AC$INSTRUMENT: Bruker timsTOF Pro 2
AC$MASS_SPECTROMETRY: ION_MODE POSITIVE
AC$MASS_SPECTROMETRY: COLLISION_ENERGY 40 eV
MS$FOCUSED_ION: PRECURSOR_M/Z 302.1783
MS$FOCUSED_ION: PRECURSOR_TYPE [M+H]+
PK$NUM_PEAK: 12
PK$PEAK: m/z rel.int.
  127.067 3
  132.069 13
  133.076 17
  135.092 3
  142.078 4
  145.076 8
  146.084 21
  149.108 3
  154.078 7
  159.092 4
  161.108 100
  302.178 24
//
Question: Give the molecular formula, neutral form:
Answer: C16H20FN5
Question: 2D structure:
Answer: CCc1ncnc(N2CCC(c3nccc(C)n3)CC2)c1F
Question: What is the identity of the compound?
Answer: 4-ethyl-5-fluoro-6-[4-(4-methylpyrimidin-2-yl)piperidin-1-yl]pyrimidine
